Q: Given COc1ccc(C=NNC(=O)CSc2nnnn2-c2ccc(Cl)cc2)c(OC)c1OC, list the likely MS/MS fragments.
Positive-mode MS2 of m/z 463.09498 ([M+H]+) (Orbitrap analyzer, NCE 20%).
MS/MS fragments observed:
284.08231 2
283.07513 100
249.08728 11
242.01518 4
241.06436 11
237.08742 4
225.04587 3
213.05833 5
211.04275 5
209.09233 4
195.08905 6
195.06558 8
194.08138 6
193.07352 9
179.07050 4
178.06273 7
167.07054 6
